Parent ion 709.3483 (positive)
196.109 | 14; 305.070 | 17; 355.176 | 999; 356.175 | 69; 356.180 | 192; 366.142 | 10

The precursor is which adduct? [2M+H]+
So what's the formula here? C19H22N4O3
MS2 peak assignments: 355.176 C19H23N4O3+
SMILES: COC1CC(c2nnc(C)o2)N(C(=O)Cn2cc(C)c3ccccc32)C1
Instrument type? Bruker timsTOF Pro 2
CE: 20 eV
